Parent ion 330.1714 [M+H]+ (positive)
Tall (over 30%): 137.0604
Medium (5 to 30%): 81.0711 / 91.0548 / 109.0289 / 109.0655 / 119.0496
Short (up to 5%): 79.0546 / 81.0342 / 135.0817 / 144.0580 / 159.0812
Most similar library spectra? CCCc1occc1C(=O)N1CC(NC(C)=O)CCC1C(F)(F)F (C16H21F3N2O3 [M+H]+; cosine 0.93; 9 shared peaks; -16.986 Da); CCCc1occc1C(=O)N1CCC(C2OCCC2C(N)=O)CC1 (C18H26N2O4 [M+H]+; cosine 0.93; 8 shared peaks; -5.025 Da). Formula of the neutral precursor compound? C19H23NO4. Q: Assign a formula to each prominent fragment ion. 159.0812 C11H11O+, 144.0580 C10H8O+, 137.0604 C8H9O2+, 119.0496 C8H7O+, 109.0655 C7H9O+, 109.0289 C6H5O2+, 91.0548 C7H7+, 81.0711 C6H9+. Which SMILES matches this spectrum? CCCc1occc1C(=O)N1CC(O)CC1c1cccc(OC)c1. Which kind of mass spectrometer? Bruker timsTOF Pro 2. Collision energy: 40 eV.
